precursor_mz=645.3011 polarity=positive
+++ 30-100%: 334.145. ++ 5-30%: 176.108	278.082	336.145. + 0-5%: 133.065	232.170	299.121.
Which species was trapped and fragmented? [2M+Na]+
Elemental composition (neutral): C16H25NO3S
Top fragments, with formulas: 334.145 C16H25NNaO3S+, 278.082 C12H17NNaO3S+, 176.108 C11H14NO+, 133.065 C9H9O+
Give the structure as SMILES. Cc1cccc(C(=O)N(CCS(C)(=O)=O)C(C)(C)C)c1C
Which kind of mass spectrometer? Bruker timsTOF Pro 2
Which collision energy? stepped 20/40/60 eV
Collision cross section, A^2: 247.0
